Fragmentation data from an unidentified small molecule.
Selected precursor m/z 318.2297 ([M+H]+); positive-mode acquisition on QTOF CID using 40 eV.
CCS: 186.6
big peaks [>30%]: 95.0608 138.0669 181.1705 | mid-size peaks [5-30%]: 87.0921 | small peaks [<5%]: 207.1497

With [M+H]+ as the ion type, we get M = 318.2297 - 1.0073 = 317.2224.
Entry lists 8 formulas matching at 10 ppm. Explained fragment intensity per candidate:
C14H28FN5O2 -0.9 ppm, 99%
C15H32N3O2P -2.5 ppm, 61%
C17H27N5O +2.7 ppm, 100%
Tie-break: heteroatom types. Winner C17H27N5O (+2.7 ppm, RDBE 7); runner-up C14H28FN5O2 needs more element kinds.
Fragment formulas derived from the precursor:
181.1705 C11H21N2+, loss of C6H7N3O
138.0669 C6H8N3O+, loss of C11H20N2
95.0608 C5H7N2+, loss of C12H21N3O
87.0921 C4H11N2+, loss of C13H17N3O
Possible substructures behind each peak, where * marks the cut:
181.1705 *N1CCN(C2CC3CCC2C3)CC1
138.0669 *C(=O)NCc1nccn1C
95.0608 *Cc1nccn1C
87.0921 *N1CCN(*)CC1
Candidate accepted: Cn1ccnc1CNC(=O)N1CCN(C2CC3CCC2C3)CC1, C17H27N5O.
